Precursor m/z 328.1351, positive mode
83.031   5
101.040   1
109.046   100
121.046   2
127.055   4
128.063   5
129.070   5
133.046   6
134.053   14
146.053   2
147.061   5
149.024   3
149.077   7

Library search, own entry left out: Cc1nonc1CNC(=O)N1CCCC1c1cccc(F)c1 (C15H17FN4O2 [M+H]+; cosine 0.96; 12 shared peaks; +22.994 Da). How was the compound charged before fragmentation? [M+H]+. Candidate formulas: C19H18FNO3 (+2.3 ppm), C12H26NO5PS (+2.7 ppm), C14H19ClFN5O (+4.9 ppm), C13H19FN5O2P (+5.5 ppm), C9H19ClF5N5 (+8.9 ppm); 47 CHNOPSFCl formulas within 10 ppm. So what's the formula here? C19H18FNO3. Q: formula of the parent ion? C19H19FNO3+. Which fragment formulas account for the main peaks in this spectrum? 149.077 C10H10F+; 134.053 C9H7F+; 133.046 C9H6F+; 129.070 C10H9+; 109.046 C7H6F+. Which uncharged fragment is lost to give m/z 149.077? C9H9NO3. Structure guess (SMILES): CN(C(=O)c1cccc2c1OCO2)C(c1ccc(F)cc1)C1CC1. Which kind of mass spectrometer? Bruker timsTOF Pro 2. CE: 60 eV. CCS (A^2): 252.6.
